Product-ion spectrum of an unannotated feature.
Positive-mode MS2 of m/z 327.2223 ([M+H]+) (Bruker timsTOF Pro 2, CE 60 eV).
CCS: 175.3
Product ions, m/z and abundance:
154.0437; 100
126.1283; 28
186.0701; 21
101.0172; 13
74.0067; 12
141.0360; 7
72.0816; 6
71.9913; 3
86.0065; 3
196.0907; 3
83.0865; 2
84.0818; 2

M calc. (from [M+H]+): 327.2223 - 1.0073 = 326.2150 Da
Against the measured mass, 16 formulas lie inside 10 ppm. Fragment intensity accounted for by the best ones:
C16H30N4OS +3.0 ppm, 100%
C14H32FN2O3P +4.8 ppm, 87%
C13H28F2N4O3 +6.4 ppm, 92%
C18H31ClN2O +7.8 ppm, 87%
C17H31N2O2P +8.3 ppm, 87%
Consensus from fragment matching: C16H30N4OS (+3.0 ppm error, RDBE 4).
MS2 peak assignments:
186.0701 C7H12N3OS+, loss of C9H19N
154.0437 C6H8N3S+, loss of C10H23NO
126.1283 C8H16N+, loss of C8H15N3OS
101.0172 C3H5N2S+, loss of C13H26N2O
72.0816 C4H10N+, loss of C12H21N3OS
Observed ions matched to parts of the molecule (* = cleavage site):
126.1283 *CCN1CCCCCC1
101.0172 *Cc1nsc(*)n1
72.0816 *CN(*)C(C)C
Hence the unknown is COCCc1nsc(N(CCN2CCCCCC2)C(C)C)n1, corresponding to C16H30N4OS.
